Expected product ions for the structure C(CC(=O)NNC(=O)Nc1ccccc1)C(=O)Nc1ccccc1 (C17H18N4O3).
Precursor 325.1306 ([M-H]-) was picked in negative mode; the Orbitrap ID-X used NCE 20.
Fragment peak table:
113.0349, int 100 / 206.0925, int 18
92.0500, int 7 / 232.0717, int 5
131.0455, int 3 / 325.1299, int 2
